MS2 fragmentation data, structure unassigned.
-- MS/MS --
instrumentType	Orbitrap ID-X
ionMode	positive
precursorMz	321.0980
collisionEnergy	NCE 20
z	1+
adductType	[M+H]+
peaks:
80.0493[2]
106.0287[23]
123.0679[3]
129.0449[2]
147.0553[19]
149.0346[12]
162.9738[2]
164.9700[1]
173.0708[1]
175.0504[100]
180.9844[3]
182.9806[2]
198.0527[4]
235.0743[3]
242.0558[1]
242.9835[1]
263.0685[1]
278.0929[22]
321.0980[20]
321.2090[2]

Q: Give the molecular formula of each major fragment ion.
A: 175.0504 C9H7N2O2+, 147.0553 C8H7N2O+
Q: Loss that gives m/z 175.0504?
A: C8H6N2O
Q: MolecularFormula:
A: C17H12N4O3
Q: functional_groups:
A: methoxy, benzene ring, pyridine
Q: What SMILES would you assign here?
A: COc1ccc(-c2noc(-c3cc(-c4cccnc4)on3)n2)cc1
